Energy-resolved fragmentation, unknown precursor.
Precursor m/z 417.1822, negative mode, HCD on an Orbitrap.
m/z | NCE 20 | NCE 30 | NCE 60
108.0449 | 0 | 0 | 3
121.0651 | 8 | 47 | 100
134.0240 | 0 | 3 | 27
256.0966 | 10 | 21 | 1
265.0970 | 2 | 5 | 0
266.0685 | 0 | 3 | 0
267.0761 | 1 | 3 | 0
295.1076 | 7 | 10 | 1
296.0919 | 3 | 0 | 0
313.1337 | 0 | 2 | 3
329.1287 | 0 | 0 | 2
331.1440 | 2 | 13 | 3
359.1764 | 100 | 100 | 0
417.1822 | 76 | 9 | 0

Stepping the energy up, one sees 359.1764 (C23H23N2O2-) lose its lead to 121.0651 (C8H9O-).
- Which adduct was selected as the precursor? [M-H]-
- Exercise: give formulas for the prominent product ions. 359.1764 C23H23N2O2-; 331.1440 C21H19N2O2-; 134.0240 C7H4NO2-; 121.0651 C8H9O-
- Formula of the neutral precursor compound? C25H26N2O4
- Proposed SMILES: C(=O)(Nc1ccccc1OCC)c1cccc(NC(=O)COc2c(C)cccc2C)c1
